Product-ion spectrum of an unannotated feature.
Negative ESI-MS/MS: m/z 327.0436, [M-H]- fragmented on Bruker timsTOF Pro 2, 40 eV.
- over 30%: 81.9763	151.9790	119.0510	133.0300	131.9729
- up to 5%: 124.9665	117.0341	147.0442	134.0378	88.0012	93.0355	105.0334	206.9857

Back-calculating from [M-H]-, 327.0436 + 1.0073 yields a neutral mass of 328.0509 Da.
Formula: C14H11F3N2O2S, +4.7 ppm, RDBE 9 (one of 103 candidates at 10 ppm).
Product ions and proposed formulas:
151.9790 C4HF3NS-, loss of C10H9NO2
133.0300 C8H5O2-, loss of C6H5F3N2S
131.9729 C4F2NS-, loss of C10H10FNO2
117.0341 C8H5O-, loss of C6H5F3N2OS
Matched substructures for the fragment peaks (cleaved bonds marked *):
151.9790 *c1nc(C(F)(F)F)cs1
117.0341 *C1COc2ccccc21
This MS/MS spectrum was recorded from O=C(NCc1nc(C(F)(F)F)cs1)C1COc2ccccc21, which has the formula C14H11F3N2O2S.
